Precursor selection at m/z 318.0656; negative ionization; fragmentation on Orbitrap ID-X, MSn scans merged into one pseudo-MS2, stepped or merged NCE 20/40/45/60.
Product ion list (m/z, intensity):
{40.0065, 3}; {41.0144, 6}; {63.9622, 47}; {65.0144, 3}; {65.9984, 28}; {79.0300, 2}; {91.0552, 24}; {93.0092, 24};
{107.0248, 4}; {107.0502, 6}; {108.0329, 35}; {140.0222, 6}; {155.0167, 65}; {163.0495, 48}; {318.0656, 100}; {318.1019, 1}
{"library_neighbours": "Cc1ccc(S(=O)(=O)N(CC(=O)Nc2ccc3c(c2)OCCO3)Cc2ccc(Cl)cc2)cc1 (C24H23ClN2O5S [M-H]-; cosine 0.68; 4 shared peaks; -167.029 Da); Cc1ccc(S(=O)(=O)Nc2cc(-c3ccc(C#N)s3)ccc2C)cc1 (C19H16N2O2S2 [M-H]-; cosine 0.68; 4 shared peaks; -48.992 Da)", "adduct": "[M-H]-", "neutral_mass": "319.0739", "candidate_formulas": "C8H14ClN9OS (-0.6 ppm), C8H20Cl2N5O2P (-0.9 ppm), C9H18FNO8S (-2.6 ppm), C13H13N5O3S (-3.2 ppm), C14H19Cl2NO3 (-4.1 ppm); 31 CHNOPSFCl formulas within 5 ppm", "formula": "C13H13N5O3S", "groups": "sulfonamide, benzene ring, pyrimidine", "smiles": "Cc1ccc(S(=O)(=O)Nc2nc3nc(C)cc(=O)n3[nH]2)cc1"}
